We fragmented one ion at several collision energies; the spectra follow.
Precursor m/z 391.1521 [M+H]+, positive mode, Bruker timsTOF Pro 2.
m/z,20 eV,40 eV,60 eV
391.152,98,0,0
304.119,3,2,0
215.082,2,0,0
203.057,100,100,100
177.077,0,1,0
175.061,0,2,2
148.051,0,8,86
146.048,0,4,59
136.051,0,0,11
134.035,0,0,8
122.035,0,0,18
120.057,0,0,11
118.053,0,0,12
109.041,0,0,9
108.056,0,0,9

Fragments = 203.057 C9H7N4O2+; 148.051 C7H6N3O+; 136.051 C6H6N3O+; 122.035 C5H4N3O+; 120.057 C6H6N3+
Formula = C20H18N6O3
Smiles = Cc1c(C(=O)N2CCOC(c3cccc(C#N)c3)C2)cnn1-c1ccc(=O)[nH]n1
